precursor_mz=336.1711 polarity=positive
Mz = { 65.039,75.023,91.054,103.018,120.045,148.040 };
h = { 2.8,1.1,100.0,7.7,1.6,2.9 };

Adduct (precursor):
[M+H]+
Candidate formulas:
C20H21N3O2 (+1.3 ppm), C19H26ClNO2 (-4.1 ppm), C12H25F4N3OS (-4.8 ppm), C17H25N3O2S (-8.7 ppm); 37 CHNOPSFCl formulas within 10 ppm
Which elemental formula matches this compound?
C20H21N3O2
Major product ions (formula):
103.018 C7H3O+, 91.054 C7H7+
Annotation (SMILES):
NC(=O)c1ccc(C(=O)N2CC3(CCN3Cc3ccccc3)C2)cc1
MS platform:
Bruker timsTOF Pro 2
Energy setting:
60 eV
CCS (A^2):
188.2
